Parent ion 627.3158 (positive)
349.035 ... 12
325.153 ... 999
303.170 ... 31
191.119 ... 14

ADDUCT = [2M+Na]+
FORMULA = C17H22N2O3
PRECURSOR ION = C34H44N4NaO6+
SMILES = C(c1cccc(NC(=O)C2(C)CCCO2)c1)N1CCCC1=O
NAME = 2-methyl-N-{3-[(2-oxopyrrolidin-1-yl)methyl]phenyl}oxolane-2-carboxamide
INSTRUMENT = Bruker timsTOF Pro 2
COLLISION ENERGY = 40 eV
CCS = 244.4
